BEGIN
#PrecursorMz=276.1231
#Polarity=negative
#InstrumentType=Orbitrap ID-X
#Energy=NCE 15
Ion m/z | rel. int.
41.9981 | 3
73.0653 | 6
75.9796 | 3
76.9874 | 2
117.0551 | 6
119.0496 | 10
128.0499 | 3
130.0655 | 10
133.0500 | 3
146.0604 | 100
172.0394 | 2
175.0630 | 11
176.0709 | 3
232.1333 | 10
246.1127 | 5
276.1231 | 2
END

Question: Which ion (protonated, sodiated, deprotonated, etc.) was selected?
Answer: [M-H]-
Question: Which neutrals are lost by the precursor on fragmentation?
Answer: CO2 (carbon dioxide) to 232.1333
Question: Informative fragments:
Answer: 41.9981 = cyanate
Question: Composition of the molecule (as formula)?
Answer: C15H19NO4
Question: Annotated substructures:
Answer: carboxylic acid; carbamate; benzene ring
Question: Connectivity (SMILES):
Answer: CC(C)(C)OC(=O)N1CCc2ccccc2C1C(=O)O
